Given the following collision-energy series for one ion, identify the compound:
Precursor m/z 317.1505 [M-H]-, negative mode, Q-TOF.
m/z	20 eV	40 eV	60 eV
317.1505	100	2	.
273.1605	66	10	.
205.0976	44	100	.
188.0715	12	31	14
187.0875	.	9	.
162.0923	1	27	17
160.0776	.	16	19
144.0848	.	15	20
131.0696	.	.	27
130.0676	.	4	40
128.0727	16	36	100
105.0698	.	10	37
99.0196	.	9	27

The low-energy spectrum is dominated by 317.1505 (C17H21N2O4-), the high-energy spectrum by 128.0727 (C6H10NO2-).
Fragmentation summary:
273.1605 C16H21N2O2-, 205.0976 C11H13N2O2-, 188.0715 C11H10NO2-, 162.0923 C10H12NO-, 160.0776 C10H10NO-, 144.0848 C10H10N-, 130.0676 C9H8N-, 128.0727 C6H10NO2-
Which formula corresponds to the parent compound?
C17H22N2O4
Which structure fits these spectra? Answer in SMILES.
C(=O)(CNC(=O)c1cc(C)cc(C)c1)N1CC(C)C(C(=O)O)C1
Exam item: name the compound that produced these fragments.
rac-(3R,4R)-1-{2-[(3,5-dimethylphenyl)formamido]acetyl}-4-methylpyrrolidine-3-carboxylic acid
